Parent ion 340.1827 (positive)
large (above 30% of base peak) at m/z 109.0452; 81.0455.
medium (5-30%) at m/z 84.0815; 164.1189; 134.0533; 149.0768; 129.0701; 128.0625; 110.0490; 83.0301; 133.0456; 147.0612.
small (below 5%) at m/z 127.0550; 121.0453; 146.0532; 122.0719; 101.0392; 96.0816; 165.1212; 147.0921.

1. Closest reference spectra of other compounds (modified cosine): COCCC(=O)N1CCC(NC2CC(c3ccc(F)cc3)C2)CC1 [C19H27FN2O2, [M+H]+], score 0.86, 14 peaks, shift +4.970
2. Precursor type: [M+H]+
3. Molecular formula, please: C20H22FN3O
4. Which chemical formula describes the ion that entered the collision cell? C20H23FN3O+
5. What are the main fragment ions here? 149.0768 C10H10F+; 147.0612 C10H8F+; 134.0533 C9H7F+; 133.0456 C9H6F+; 129.0701 C10H9+; 109.0452 C7H6F+; 84.0815 C5H10N+
6. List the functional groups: amide, benzene ring, piperidine, pyrimidine, aryl fluoride
7. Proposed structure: O=C(C1CC(c2ccc(F)cc2)C1)N1CCCCC1c1ncccn1
8. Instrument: Bruker timsTOF Pro 2
9. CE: 60 eV
10. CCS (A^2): 185.1
